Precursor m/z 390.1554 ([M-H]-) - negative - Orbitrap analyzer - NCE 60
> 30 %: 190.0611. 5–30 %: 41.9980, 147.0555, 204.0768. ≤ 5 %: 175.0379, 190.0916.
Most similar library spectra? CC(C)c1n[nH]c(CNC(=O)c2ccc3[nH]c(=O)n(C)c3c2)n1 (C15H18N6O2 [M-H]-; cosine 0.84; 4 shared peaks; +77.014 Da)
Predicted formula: C21H21N5O3
Q: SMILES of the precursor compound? Cc1cc(C(=O)NCCc2c[nH]c3ccccc23)c2c(=O)n(C)c(=O)n(C)c2n1
State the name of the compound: N-[2-(1H-INDOL-3-YL)ETHYL]-1,3,7-TRIMETHYL-2,4-DIOXO-1H,2H,3H,4H-PYRIDO[2,3-D]PYRIMIDINE-5-CARBOXAMIDE
